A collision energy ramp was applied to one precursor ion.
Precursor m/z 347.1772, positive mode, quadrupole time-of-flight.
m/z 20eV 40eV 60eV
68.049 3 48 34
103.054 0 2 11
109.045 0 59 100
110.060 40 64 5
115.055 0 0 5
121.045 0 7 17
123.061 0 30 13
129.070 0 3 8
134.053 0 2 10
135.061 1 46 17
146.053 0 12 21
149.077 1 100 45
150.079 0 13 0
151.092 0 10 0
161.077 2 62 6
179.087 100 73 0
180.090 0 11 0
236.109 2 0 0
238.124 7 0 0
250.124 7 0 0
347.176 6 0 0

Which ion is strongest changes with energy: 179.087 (C11H12FO+) at the low end, 109.045 (C7H6F+) at the high end.
Adduct: [M+H]+
Fragments: 179.087 C11H12FO+, 161.077 C11H10F+, 151.092 C10H12F+, 149.077 C10H10F+, 146.053 C10H7F+, 135.061 C9H8F+, 134.053 C9H7F+, 123.061 C8H8F+
Formula: C19H23FN2O3
Smiles: Cc1noc(C)c1CN(C)C(=O)C1(c2cccc(F)c2)CCOCC1
